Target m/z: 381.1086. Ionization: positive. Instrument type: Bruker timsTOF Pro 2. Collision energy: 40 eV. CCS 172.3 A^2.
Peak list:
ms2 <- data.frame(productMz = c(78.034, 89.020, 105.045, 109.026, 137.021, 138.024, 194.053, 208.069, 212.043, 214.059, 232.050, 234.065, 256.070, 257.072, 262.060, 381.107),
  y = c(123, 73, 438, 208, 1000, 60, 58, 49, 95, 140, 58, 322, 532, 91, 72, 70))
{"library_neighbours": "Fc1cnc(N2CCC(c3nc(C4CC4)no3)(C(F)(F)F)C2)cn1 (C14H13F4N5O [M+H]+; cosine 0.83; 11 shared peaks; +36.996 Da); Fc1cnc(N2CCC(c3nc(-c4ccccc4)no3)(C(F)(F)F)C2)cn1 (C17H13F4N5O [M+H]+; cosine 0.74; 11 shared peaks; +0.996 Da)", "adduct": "[M+H]+", "formula": "C16H12F4N6O", "fragments": "256.070 C11H9F3N3O+; 234.065 C9H8F4N3+; 214.059 C9H7F3N3+; 212.043 C9H5F3N3+; 109.026 C4H4F3+; 105.045 C6H5N2+; 89.020 C4H3F2+; 78.034 C5H4N+", "groups": "pyridine, pyrrolidine, trifluoromethyl, aryl fluoride", "smiles": "Fc1cnc(N2CCC(c3nc(-c4ccccn4)no3)(C(F)(F)F)C2)cn1"}
